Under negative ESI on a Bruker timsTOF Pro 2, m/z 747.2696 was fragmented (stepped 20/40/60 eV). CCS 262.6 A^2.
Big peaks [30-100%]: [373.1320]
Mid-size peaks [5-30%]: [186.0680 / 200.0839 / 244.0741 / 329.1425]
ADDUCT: [2M-H]-
FORMULA: C21H18N4O3
SMILES: O=C(NC(Cc1c[nH]c2ccccc12)C(=O)O)c1ccc(-n2cccn2)cc1
